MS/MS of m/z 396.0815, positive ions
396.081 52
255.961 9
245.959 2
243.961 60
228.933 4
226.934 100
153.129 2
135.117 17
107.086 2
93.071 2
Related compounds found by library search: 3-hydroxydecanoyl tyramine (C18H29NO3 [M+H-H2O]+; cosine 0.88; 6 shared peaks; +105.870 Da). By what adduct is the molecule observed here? [M+H]+. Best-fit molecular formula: C18H22BrNO4. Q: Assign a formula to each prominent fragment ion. 255.961 C9H7BrNO3+; 243.961 C8H7BrNO3+; 226.934 C8H4BrO3+; 135.117 C10H15+. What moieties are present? amide; benzene ring; aryl bromide. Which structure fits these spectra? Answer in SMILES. C(NC(=O)c1cc2c(cc1Br)OCO2)C1(C2CCCCO2)CCC1. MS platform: Bruker timsTOF Pro 2. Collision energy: 20 eV. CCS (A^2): 179.4.
